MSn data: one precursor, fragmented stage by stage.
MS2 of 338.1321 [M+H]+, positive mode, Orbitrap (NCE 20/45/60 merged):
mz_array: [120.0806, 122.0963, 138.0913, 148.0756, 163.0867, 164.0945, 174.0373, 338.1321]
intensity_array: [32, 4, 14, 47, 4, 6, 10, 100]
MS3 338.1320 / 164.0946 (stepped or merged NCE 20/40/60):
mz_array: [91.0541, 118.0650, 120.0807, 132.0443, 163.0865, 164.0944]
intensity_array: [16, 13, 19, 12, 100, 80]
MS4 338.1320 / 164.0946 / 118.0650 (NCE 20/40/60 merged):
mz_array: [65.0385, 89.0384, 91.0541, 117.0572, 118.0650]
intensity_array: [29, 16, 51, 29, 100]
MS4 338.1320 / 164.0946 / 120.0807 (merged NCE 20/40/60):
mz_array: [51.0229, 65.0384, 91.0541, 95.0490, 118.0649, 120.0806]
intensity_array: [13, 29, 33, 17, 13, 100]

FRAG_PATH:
C19H20N3OS+, minus C10H8NS gives C9H12N2O+, minus CH4NO gives C8H8N+
C19H20N3OS+, minus C10H8NS gives C9H12N2O+, minus CH2NO gives C8H10N+
Assigned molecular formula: C19H19N3OS
What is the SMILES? CN(C)c1cccc(C(=O)NCc2cncc(-c3cccs3)c2)c1
